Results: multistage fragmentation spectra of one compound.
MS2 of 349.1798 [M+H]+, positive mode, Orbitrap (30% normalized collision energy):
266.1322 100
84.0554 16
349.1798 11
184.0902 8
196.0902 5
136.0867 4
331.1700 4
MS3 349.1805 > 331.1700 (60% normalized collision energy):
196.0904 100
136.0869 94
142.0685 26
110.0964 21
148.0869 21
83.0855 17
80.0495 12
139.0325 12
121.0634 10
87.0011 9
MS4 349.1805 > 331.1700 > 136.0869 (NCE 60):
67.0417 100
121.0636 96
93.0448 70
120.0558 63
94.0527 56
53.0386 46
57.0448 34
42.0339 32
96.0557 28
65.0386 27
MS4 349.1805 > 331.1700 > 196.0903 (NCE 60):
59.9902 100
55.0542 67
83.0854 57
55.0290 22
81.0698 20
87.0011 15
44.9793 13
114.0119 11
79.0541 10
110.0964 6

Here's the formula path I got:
C16H25N6OS+ -(H2O)-> C16H23N6S+ -(C9H13N3S)-> C7H10N3+
C16H25N6OS+ -(H2O)-> C16H23N6S+ -(C7H9N3)-> C9H14N3S+
{"formula": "C16H24N6OS", "smiles": "Cn1ncnc1C1(O)CCN(c2nc(C3CCCCC3)ns2)CC1"}
